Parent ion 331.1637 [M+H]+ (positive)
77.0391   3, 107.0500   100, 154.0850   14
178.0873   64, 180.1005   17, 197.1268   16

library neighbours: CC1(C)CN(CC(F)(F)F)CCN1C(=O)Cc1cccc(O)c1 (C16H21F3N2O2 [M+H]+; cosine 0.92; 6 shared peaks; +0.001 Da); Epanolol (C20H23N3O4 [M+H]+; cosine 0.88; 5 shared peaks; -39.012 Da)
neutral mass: 330.1555
formula: C16H21F3N2O2
precursor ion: C16H22F3N2O2+
fragments: 197.1268 C8H16F3N2+, 180.1005 C8H13F3N+, 178.0873 C10H12NO2+, 154.0850 C6H11F3N+, 77.0391 C6H5+
groups: amide, phenol, tertiary amine, benzene ring, piperazine, trifluoromethyl
smiles: CC1(C)CN(CC(F)(F)F)CCN1C(=O)Cc1ccc(O)cc1
instrument: Bruker timsTOF Pro 2
collision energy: 40 eV
ccs: 175.7
